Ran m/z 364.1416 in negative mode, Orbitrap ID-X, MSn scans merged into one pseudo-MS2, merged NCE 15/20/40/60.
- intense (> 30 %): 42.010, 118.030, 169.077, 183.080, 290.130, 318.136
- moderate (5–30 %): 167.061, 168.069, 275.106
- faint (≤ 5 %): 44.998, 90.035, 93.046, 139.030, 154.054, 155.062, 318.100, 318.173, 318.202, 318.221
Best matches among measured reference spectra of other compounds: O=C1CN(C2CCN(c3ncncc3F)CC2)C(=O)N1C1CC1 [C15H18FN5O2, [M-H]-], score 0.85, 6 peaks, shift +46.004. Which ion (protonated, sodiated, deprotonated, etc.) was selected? [M+HCOO]-. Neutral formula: C18H17N5O. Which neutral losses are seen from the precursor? CH2O2 (formic acid from the adduct) to 318.136. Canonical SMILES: COc1ccc(-n2nnnc2-c2c[nH]c3c(C)c(C)ccc23)cc1.
